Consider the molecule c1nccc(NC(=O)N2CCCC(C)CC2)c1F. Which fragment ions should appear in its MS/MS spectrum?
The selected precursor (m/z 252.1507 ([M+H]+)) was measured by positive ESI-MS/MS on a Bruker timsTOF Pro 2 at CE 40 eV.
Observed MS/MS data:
84.082:155 95.086:53 97.102:77 98.061:25 98.097:135 112.113:71 114.036:75 114.128:116 139.031:999 140.108:106
Ion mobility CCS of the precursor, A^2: 160.5
